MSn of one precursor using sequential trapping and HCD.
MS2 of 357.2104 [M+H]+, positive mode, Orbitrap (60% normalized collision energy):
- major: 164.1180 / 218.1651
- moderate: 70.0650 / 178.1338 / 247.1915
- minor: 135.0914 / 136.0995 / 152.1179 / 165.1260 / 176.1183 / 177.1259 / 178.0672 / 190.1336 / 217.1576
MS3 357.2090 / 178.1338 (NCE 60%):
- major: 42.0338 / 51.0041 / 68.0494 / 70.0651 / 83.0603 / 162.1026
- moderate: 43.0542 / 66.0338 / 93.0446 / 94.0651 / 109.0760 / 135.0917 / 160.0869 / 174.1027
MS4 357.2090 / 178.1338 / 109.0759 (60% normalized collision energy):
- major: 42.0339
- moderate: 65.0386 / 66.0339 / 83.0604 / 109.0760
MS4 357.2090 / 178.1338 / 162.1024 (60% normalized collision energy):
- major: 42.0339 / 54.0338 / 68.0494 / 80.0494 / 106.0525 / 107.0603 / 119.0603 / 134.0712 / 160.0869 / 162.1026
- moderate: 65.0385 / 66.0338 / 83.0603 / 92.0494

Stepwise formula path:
C17H27F2N4O2+, minus C7H11F2NO2 gives C10H16N3+, minus C4H7N gives C6H9N2+
C17H27F2N4O2+, minus C7H11F2NO2 gives C10H16N3+, minus CH4 gives C9H12N3+
formula	C17H26F2N4O2
smiles	Cc1cc(N2CCC(N(C)C(=O)COC(F)F)CC2)nc(C(C)C)n1
